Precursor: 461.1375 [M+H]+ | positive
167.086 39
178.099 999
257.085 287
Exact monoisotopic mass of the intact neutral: 460.1304
Top-ranked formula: C22H24N2O7S
Annotate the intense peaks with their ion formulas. 257.085 C12H17O4S+; 178.099 C11H14O2+
How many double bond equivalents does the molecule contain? 12
Structural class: Isoindoles and derivatives / Isoindolines
Putative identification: Apremilast
Enter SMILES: CCOc1cc(C(CS(C)(=O)=O)N2C(=O)c3cccc(NC(C)=O)c3C2=O)ccc1OC
Instrument: Orbitrap ID-X
Energy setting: 20% (normalized)
